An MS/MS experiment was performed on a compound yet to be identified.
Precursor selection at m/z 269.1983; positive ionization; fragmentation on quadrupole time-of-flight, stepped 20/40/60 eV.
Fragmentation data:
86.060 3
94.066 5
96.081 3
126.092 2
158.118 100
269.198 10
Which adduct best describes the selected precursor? [M+H]+. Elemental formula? C13H24N4O2. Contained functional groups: methoxy, tertiary amine, pyrrolidine. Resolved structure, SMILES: CCCn1ncnc1CN1CC(OC)CC1COC.
